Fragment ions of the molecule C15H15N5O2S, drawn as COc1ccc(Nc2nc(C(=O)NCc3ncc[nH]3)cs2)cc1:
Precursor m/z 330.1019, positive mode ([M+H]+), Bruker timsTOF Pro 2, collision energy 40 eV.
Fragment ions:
Intense [over 30%] at m/z 165.025 205.044 [C10H9N2OS+] 233.039 [C11H9N2O2S+].
Moderate [5 to 30%] at m/z 81.045 [C4H5N2+] 134.061 164.017 190.020 232.055 [C11H10N3OS+].
Faint [up to 5%] at m/z 120.046 150.001 174.025 [C9H6N2S+] 251.050.
CCS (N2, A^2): 185.3
